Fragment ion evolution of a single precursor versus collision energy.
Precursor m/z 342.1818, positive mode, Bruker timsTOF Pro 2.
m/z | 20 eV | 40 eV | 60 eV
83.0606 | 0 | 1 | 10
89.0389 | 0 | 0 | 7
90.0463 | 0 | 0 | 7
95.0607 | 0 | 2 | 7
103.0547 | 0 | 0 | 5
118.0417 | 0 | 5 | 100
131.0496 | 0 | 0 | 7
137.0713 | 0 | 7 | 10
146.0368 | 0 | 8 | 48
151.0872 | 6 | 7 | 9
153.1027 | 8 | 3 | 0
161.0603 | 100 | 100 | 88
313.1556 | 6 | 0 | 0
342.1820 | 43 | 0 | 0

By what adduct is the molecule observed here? [M+H]+
Deduce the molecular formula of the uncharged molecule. C19H23N3O3
Structure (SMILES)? c1c(CNCC2CCOC2c2ccnn2C)oc2ccc(OC)cc12
